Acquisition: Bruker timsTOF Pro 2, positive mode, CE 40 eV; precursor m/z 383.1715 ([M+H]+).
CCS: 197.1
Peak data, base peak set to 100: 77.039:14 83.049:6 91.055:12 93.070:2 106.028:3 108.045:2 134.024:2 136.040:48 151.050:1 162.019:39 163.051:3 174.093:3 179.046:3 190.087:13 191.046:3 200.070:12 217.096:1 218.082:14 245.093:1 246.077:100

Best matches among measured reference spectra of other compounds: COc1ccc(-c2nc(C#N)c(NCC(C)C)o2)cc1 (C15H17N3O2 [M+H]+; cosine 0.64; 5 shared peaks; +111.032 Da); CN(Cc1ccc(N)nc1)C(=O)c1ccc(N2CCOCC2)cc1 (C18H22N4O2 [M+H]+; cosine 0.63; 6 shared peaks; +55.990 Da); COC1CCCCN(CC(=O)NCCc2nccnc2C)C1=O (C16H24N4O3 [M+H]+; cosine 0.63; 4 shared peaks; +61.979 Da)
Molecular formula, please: C20H22N4O4
What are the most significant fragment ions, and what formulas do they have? 246.077 C13H12NO4+, 218.082 C12H12NO3+, 200.070 C12H10NO2+, 190.087 C11H12NO2+, 162.019 C8H4NO3+, 136.040 C7H6NO2+, 91.055 C7H7+, 77.039 C6H5+
Top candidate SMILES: c1(C(=O)NCCC2(CCC#C)N=N2)ccc(N2C(=O)CC(C)(C)C2=O)cc1O
